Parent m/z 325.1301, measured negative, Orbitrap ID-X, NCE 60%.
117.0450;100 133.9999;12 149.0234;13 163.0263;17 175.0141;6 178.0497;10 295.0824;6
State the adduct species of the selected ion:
[M-H]-
Which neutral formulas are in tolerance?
C15H20F2N4S (-0.9 ppm), C12H19ClN8O (+1.0 ppm), C9H19F5N4O3 (-1.1 ppm), C17H18N4O3 (-1.6 ppm), C10H23FN6OS2 (+4.6 ppm); 24 CHNOPSFCl formulas within 5 ppm
Which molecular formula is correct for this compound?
C17H18N4O3
Fragment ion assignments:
295.0824 C15H11N4O3-, 149.0234 C8H5O3-
If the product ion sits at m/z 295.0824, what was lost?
C2H6
Which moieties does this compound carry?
methoxy, benzene ring
SMILES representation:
c1ccccc1-n1nnc(-c2cc(OC)c(OC)c(OC)c2)c1N
